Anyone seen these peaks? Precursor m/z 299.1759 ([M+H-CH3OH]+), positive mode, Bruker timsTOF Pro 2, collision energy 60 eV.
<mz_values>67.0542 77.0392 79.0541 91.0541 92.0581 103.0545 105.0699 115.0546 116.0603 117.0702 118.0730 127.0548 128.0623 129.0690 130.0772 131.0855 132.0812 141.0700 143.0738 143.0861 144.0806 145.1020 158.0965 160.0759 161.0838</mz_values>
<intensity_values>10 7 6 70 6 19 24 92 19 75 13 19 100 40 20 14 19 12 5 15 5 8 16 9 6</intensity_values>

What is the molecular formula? C19H26N2O3. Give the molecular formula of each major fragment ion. 128.0623 C10H8+; 117.0702 C9H9+; 115.0546 C9H7+. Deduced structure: COC(C)(C(=O)N1CCC(C(N)=O)(c2ccccc2)CC1)C1CC1.
